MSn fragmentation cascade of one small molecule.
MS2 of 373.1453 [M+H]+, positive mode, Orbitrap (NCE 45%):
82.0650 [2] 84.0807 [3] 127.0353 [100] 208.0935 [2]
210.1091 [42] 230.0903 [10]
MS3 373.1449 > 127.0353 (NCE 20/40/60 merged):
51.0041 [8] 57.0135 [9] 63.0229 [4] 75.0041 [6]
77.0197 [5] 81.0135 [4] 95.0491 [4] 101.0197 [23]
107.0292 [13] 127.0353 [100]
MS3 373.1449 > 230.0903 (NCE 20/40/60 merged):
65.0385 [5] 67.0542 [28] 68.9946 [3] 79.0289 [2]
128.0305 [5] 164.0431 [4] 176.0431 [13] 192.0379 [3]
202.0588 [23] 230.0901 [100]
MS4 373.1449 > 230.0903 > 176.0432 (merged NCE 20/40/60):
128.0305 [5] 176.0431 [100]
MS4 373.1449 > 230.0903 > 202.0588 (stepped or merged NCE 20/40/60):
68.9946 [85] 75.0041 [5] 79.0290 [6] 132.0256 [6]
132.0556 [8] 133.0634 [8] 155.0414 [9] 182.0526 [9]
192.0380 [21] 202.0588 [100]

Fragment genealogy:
C17H18F5N4+ -(C10H13F3N4)-> C7H5F2+
C17H18F5N4+ -(C7H7F2N)-> C10H11F3N3+ -(C4H6)-> C6H5F3N3+
C17H18F5N4+ -(C7H7F2N)-> C10H11F3N3+ -(C2H4)-> C8H7F3N3+
Q: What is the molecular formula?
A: C17H17F5N4
Q: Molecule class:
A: Piperidines / Benzylpiperidines
Q: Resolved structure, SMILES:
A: Fc1ccc(CN2CCC(Nc3ccc(C(F)(F)F)nn3)CC2)cc1F
